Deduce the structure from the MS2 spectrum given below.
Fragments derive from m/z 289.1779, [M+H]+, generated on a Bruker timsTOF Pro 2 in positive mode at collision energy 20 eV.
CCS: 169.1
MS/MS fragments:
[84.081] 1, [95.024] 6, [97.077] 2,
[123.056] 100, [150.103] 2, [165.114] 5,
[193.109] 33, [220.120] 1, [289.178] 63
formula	C14H20N6O
smiles	n1(CC)cc(C(=O)N2CCCCC2c2n[nH]c(C)n2)cn1
